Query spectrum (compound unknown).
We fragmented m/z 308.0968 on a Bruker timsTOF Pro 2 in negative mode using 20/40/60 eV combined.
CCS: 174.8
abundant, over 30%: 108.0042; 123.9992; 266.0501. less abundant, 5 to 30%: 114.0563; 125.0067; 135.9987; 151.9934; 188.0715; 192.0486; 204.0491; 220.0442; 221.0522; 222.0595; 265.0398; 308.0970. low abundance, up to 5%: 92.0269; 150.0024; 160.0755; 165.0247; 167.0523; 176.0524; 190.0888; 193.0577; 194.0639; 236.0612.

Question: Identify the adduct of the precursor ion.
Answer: [M-H]-
Question: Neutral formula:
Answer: C15H19NO4S
Question: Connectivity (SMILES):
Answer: CC(C)S(=O)c1ccc(C(=O)N2CCCC2C(=O)O)cc1
Question: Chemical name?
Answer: 1-[4-(propane-2-sulfinyl)benzoyl]pyrrolidine-2-carboxylic acid
